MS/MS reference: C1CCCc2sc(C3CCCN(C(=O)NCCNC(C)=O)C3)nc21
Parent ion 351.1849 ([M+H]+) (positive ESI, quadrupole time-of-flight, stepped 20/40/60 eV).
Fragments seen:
	223.127 : 999
	249.106 : 988
	351.186 : 779
	194.100 : 290
	152.053 : 257
	87.056 : 202
	166.069 : 195
	206.100 : 122
	154.068 : 93
	178.069 : 81
	179.076 : 79
	192.084 : 73
